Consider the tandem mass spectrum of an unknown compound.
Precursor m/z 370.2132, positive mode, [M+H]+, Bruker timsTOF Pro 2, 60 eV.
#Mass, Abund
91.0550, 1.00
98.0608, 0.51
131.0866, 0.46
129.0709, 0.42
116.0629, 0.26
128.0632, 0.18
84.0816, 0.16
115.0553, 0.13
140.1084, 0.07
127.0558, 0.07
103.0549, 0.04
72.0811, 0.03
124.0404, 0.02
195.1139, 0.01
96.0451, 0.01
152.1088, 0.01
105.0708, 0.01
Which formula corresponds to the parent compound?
C21H27N3O3
Molecular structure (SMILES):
O=C(C(=O)N1CCC(C(=O)N2CCCC2)C1)N1CC(Cc2ccccc2)C1
